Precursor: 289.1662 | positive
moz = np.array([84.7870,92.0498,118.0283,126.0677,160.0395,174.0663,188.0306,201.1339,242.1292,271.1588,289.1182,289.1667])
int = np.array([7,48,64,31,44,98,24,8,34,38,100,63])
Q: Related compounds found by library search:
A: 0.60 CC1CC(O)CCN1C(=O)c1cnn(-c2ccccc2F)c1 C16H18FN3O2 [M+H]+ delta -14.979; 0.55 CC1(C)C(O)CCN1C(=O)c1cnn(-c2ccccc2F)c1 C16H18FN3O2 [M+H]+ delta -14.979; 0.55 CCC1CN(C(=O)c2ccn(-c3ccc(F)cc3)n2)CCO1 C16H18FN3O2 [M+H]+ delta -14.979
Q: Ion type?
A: [M+H]+
Q: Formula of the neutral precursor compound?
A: C15H20N4O2
Q: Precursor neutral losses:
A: H2O (water) to 271.1588
Q: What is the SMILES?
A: CCn1nnc2cc(C(=O)N(C)C3CCCC3O)ccc21
Q: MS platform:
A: Bruker timsTOF Pro 2
Q: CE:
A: stepped 20/40/60 eV
Q: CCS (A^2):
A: 244.6
